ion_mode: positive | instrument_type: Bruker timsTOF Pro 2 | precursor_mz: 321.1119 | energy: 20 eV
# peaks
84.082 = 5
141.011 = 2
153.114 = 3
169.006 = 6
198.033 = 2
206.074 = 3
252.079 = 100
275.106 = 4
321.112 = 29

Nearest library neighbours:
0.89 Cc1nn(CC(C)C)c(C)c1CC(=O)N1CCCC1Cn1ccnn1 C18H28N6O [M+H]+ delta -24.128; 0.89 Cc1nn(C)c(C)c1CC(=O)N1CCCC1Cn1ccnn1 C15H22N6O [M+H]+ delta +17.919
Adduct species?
[M+H]+
Which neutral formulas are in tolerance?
C15H17ClN4O2 (+1.9 ppm), C15H25ClOS2 (+3.4 ppm), C11H15F3N6S (+4.8 ppm), C14H18F2O6 (-7.9 ppm); 69 CHNOPSFCl formulas within 10 ppm
Which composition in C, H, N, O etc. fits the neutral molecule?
C15H17ClN4O2
Major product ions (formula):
252.079 C13H15ClNO2+; 169.006 C8H6ClO2+; 84.082 C5H10N+
Give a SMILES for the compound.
OC(=O)C(c1cccc(Cl)c1)N1CCCC(n2cncn2)C1
